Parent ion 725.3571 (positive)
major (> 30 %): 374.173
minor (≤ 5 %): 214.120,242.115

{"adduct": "[2M+Na]+", "neutral_mass": "351.1834", "formula": "C22H25NO3", "fragments": "374.173 C22H25NNaO3+", "smiles": "O=C(N1CCC(COCc2ccccc2)C1)C1(O)Cc2ccccc2C1", "name": "2-{3-[(benzyloxy)methyl]pyrrolidine-1-carbonyl}-2,3-dihydro-1H-inden-2-ol", "instrument": "Bruker timsTOF Pro 2", "collision_energy": "stepped 20/40/60 eV", "ccs": "266.8"}
